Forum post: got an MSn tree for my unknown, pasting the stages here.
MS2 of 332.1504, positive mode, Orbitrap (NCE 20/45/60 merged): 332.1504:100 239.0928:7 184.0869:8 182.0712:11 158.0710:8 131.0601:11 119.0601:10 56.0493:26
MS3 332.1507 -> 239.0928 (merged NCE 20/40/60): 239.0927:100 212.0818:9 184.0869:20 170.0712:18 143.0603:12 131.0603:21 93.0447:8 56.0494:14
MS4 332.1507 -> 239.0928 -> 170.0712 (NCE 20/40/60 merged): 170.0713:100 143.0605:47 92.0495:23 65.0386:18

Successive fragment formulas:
C19H18N5O+ -(C6H7N)-> C13H11N4O+ -(C3H3NO)-> C10H8N3+
{"adduct": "[M+H]+", "formula": "C19H17N5O", "smiles": "Cc1c(N=Cc2nc3ccccc3[nH]2)c(=O)n(-c2ccccc2)n1C"}
